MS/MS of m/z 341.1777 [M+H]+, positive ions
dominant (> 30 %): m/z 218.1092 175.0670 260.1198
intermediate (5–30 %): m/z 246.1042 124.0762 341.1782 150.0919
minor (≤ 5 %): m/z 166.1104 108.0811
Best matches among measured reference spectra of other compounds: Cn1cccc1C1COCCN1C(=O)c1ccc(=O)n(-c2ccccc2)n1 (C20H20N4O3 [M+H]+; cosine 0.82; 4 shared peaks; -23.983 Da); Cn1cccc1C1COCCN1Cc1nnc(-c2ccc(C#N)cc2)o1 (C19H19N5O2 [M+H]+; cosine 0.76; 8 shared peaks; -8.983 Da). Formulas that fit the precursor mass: C11H23ClF2N8 (+0.6 ppm), C21H25ClN2 (-0.6 ppm), C19H21FN4O (+1.4 ppm), C21H24O4 (+8.7 ppm), C9H25ClN10S (+9.2 ppm); 44 CHNOPSFCl formulas within 10 ppm. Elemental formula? C19H21FN4O. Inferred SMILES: Cn1cccc1C1COCCN1Cc1ccn(-c2ccccc2F)n1. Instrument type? Bruker timsTOF Pro 2. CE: 20 eV. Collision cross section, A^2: 179.6.
